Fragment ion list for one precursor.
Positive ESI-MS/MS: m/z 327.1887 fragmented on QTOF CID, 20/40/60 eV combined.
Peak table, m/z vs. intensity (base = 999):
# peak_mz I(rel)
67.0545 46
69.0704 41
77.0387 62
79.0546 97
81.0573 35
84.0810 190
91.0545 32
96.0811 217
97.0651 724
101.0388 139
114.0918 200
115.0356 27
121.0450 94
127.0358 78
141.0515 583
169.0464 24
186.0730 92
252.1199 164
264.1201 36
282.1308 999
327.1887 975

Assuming [M+H]+, subtracting the adduct gives 327.1887 - 1.0073 = 326.1814 Da for the neutral.
Accurate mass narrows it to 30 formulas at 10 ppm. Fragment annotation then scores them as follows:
C12H22N8O3 -0.2 ppm, 46%
C17H24F2N2O2 +2.6 ppm, 99%
C17H27FN2OS -4.3 ppm, 48%
C20H23FN2O +6.1 ppm, 48%
The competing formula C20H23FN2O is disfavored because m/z 141.0515, explained by C17H24F2N2O2 as C8H7F2+, is not a subformula ion of it.
C17H24F2N2O2 (+2.6 ppm, RDBE 6) gives the best fit to the product ions.
With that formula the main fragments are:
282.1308 C15H18F2NO2+, loss of dimethylamine or ethylamine (C2H7N)
252.1199 C14H16F2NO+, loss of C3H9NO
141.0515 C8H7F2+, loss of C9H18N2O2
114.0918 C6H12NO+, loss of C11H13F2NO
101.0388 C8H5+, loss of C9H20F2N2O2
97.0651 C6H9O+, loss of C11H16F2N2O
96.0811 C6H10N+, loss of C11H15F2NO2
84.0810 C5H10N+, loss of C12H15F2NO2
79.0546 C6H7+, loss of C11H18F2N2O2
These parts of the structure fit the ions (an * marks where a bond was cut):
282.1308 *C1(CNC(=O)CCc2cccc(F)c2F)CCOCC1
141.0515 *CCc1cccc(F)c1F
97.0651 *CC1(*)CCOCC1
The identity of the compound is c1ccc(CCC(=O)NCC2(N(C)C)CCOCC2)c(F)c1F, formula C17H24F2N2O2.
